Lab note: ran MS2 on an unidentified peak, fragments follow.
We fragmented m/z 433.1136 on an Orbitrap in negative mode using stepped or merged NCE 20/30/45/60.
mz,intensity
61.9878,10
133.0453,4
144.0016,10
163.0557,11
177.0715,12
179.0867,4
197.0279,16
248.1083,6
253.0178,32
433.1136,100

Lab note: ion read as [M-H]-, so M = 433.1136 + 1.0073 = 434.1209 Da.
135 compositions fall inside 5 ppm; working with C22H21ClF2N2O3 (0.0 ppm; RDBE 12).
The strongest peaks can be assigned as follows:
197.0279 C9H7ClFN2-, loss of C13H13FO3
144.0016 C6H4ClFN-, loss of C16H16FNO3
133.0453 C9H6F-, loss of C13H14ClFN2O3
Annotated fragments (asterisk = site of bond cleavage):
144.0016 *N(*)c1ccc(Cl)c(F)c1
So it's C1CN(c2ccc(Cl)c(F)c2)C(=O)C1NC(=O)C1(c2ccc(F)cc2)CCOCC1, which fits C22H21ClF2N2O3.
